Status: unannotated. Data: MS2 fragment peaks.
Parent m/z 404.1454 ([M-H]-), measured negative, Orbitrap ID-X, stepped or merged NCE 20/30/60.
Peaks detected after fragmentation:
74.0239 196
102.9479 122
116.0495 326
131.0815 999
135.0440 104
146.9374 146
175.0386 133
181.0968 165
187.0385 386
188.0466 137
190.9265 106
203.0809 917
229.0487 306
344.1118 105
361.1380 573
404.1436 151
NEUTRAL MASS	405.1536
PRECURSOR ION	C19H22N3O7-
FRAGMENTS	361.1380 C18H21N2O6-, 344.1118 C18H18NO6-, 229.0487 C13H9O4-, 181.0968 C9H13N2O2-, 131.0815 C5H11N2O2-, 74.0239 C2H4NO2-
NEUTRAL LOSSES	CHNO (isocyanic acid) to 361.1380
DIAGNOSTIC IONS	74.0239 = glycinate
FORMULA	C19H23N3O7
RDBE	10
CLASS	Organic acids and derivatives > Carboxylic acids and derivatives
GROUPS	carboxylic acid; amide; phenol; urea; benzene ring
NAME	EiM07-28460
SMILES	Cc1c(CCC(=O)NC(CCCNC(N)=O)C(=O)O)c(=O)oc2cc(O)ccc12
